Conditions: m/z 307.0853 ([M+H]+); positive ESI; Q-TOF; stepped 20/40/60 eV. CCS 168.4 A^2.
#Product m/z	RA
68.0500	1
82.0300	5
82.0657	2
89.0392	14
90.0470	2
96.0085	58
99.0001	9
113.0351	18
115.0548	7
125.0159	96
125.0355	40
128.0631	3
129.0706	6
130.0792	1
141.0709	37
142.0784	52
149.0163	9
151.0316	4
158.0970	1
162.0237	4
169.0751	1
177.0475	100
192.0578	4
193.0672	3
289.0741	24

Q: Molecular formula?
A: C15H15ClN2O3
Q: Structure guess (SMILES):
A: O=C(c1ccon1)N1CCC(O)(Cc2cccc(Cl)c2)C1
Q: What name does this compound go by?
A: 3-[(3-chlorophenyl)methyl]-1-(1,2-oxazole-3-carbonyl)pyrrolidin-3-ol
